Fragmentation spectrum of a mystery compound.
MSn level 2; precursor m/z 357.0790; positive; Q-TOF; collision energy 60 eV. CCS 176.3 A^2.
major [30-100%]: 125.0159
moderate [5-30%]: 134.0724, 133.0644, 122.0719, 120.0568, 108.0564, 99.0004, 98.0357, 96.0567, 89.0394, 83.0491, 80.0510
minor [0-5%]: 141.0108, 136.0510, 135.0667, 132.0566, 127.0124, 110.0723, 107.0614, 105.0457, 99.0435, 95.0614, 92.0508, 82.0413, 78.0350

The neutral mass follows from [M+H]+ as 357.0790 - 1.0073 = 356.0717 Da.
Formula: C14H17ClN4O3S, +2.1 ppm, RDBE 8 (one of 144 candidates at 10 ppm).
Fragment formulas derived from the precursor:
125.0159 C7H6Cl+, loss of C7H12N4O3S; chlorobenzyl
122.0719 C6H8N3+, loss of C8H10ClNO3S
108.0564 C5H6N3+, loss of C9H12ClNO3S
98.0357 C3H4N3O+, loss of C11H14ClNO2S
96.0567 C4H6N3+, loss of C10H12ClNO3S
89.0394 C7H5+, loss of C7H13ClN4O3S
83.0491 C5H7O+, loss of C9H11ClN4O2S
82.0413 C3H4N3+, loss of C11H14ClNO3S
80.0510 C5H6N+, loss of C9H12ClN3O3S
Fragment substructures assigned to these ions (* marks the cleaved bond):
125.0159 *c1c(C)cccc1Cl
108.0564 *CCC(*)c1ncn[nH]1
98.0357 *OC(*)c1ncn[nH]1
96.0567 *CC(*)c1ncn[nH]1
Answer: C14H17ClN4O3S, Cc1cccc(Cl)c1S(=O)(=O)NCC1CCC(c2ncn[nH]2)O1
A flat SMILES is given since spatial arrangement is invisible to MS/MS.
